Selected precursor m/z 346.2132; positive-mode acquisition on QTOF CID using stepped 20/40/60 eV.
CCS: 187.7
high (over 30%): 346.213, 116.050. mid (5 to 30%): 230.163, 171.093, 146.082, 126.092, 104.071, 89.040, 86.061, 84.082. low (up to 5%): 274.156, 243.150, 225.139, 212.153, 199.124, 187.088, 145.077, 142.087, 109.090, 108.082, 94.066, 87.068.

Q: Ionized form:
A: [M+H]+
Q: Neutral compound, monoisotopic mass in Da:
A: 345.2052
Q: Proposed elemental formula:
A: C19H27N3O3
Q: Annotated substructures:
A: amide; tertiary amine; nitrile; benzene ring; morpholine
Q: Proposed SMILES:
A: CC1(C)CN(Cc2ccc(C#N)cc2)CC(COCC(=O)N(C)C)O1
Q: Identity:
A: 2-({4-[(4-cyanophenyl)methyl]-6,6-dimethylmorpholin-2-yl}methoxy)-N,N-dimethylacetamide
